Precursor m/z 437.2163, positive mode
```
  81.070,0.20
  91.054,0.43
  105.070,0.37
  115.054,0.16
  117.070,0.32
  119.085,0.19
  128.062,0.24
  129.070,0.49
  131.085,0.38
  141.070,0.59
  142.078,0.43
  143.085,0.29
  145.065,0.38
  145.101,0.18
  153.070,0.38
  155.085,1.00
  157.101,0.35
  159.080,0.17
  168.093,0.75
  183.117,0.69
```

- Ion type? [M+H]+
- Which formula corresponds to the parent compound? C23H32O8
- Write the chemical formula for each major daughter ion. 119.085 C9H11+; 105.070 C8H9+; 91.054 C7H7+; 81.070 C6H9+
- Class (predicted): Terpene lactones
- NP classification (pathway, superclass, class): Terpenoids; Sesquiterpenoids
- Tentative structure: C=C1C(=O)OC2CC(COC(=O)C(C)C)=C(C(C)CCCOC(C)=O)C(OC(C)=O)C12
- Which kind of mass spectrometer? Orbitrap ID-X
- Which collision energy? 60% (normalized)
